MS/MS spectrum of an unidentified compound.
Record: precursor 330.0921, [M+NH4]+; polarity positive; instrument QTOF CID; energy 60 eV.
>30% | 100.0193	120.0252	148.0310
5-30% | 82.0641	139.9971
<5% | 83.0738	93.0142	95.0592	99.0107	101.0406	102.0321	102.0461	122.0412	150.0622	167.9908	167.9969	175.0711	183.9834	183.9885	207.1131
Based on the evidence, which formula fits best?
C13H13FN2O4S
Any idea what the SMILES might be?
CC1(C(=O)O)CCCN1S(=O)(=O)c1cccc(F)c1C#N
What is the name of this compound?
(2R)-1-(2-cyano-3-fluorobenzenesulfonyl)-2-methylpyrrolidine-2-carboxylic acid
